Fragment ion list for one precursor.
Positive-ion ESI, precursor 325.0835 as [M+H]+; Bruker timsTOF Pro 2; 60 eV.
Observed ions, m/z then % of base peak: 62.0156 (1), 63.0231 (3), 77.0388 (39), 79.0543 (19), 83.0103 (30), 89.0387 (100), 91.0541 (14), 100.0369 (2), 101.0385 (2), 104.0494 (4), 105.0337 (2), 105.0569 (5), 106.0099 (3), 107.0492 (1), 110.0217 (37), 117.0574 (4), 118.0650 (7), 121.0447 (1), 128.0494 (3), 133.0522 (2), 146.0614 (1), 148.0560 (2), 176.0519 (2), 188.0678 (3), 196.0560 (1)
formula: C12H15F3N2O3S
smiles: CCNS(=O)(=O)c1ccc(CC(=O)NCC(F)(F)F)cc1
